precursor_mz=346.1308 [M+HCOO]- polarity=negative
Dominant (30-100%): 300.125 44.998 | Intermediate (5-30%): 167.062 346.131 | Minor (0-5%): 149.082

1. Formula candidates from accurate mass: C10H16F5N5 (0.0 ppm), C18H15N5 (-0.5 ppm), C11H25Cl2N3O2 (+0.7 ppm), C10H25ClN3O3P (+1.3 ppm), C15H16FN5O (-4.3 ppm); 16 CHNOPSFCl formulas within 5 ppm
2. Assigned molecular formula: C15H16FN5O
3. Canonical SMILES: O=C(NCc1ccc(F)cc1)NC1CN(c2cnccn2)C1
4. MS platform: Orbitrap ID-X
5. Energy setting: NCE 15%
